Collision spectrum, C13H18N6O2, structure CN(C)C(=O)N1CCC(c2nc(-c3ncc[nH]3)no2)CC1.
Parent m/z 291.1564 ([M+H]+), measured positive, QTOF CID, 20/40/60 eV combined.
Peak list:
abundant (over 30%): 138.0561, 246.0996 [C11H12N5O2+], 291.1567 [C13H19N6O2+]
less abundant (5 to 30%): 72.0455 [C3H6NO+], 94.0406, 107.0360 [C4H3N4+], 109.0518 [C4H5N4+], 110.0605 [C6H8NO+], 121.0521 [C5H5N4+], 164.0584, 218.1047 [C10H12N5O+]
low abundance (up to 5%): 110.0357, 135.0312 [C5H3N4O+], 175.0992 [C9H11N4+], 234.1358
